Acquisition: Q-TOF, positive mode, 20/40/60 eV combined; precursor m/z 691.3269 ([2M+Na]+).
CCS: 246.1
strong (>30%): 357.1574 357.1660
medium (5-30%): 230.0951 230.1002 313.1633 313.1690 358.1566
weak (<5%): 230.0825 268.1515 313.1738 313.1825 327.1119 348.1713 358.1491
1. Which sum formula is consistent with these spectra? C18H23FN2O3
2. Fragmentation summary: 327.1119 C16H17FN2NaO3+, 313.1690 C17H23FN2NaO+, 230.0951 C12H14FNNaO+
3. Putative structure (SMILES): CN(CCc1ccc(F)cc1)C(=O)C1CCC(C(=O)O)N1C1CC1
